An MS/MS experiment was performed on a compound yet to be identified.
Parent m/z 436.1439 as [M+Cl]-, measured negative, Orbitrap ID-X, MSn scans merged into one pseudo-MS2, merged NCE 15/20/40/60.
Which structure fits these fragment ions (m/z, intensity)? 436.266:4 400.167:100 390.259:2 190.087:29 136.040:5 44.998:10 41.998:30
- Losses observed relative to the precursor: ClH (hydrogen chloride) to 400.167
- Formula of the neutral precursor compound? C24H23N3O3
- SMILES: O=C(Nc1ccc(CNC(=O)c2ccccc2OCC2CC2)cc1)c1ccncc1
